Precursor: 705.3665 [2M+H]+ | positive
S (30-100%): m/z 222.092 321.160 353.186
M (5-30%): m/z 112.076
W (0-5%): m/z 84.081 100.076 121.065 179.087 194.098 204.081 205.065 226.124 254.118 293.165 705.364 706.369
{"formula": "C21H24N2O3", "fragments": "353.186 C21H25N2O3+; 321.160 C20H21N2O2+; 222.092 C15H12NO+", "rdbe": "11", "smiles": "COC(C(=O)Nc1cccc(CN2CCCCC2=O)c1)c1ccccc1", "instrument": "Bruker timsTOF Pro 2", "collision_energy": "stepped 20/40/60 eV", "ccs": "248.8"}
